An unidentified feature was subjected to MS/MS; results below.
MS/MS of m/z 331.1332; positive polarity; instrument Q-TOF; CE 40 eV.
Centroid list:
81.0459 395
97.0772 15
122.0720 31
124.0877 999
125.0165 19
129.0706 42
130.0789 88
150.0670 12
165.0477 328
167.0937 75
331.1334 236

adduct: [M+H]+
formula: C17H19ClN4O
smiles: O=C(NC1CCCc2ccc(Cl)cc21)N1CCn2cncc2C1
name: N-[(1S)-7-chloro-1,2,3,4-tetrahydronaphthalen-1-yl]-5H,6H,7H,8H-imidazo[1,5-a]pyrazine-7-carboxamide
